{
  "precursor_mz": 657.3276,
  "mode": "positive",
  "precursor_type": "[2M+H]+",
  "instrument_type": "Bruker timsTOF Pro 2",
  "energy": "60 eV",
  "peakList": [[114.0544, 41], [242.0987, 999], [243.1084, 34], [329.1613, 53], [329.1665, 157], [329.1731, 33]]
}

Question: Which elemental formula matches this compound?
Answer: C19H21FN2O2
Question: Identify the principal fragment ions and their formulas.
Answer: 329.1665 C19H22FN2O2+; 114.0544 C5H8NO2+
Question: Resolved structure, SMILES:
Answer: Cc1ccc(F)cc1CNc1ccc(C(=O)N2CCOCC2)cc1
